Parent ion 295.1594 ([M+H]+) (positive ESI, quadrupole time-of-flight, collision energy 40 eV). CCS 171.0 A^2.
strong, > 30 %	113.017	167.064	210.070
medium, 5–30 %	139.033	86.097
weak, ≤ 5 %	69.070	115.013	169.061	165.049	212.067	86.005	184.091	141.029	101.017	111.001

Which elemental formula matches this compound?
C14H22N4OS
Any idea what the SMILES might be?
CC1(C)CC1NC(=O)NC1CCN(c2nccs2)CC1
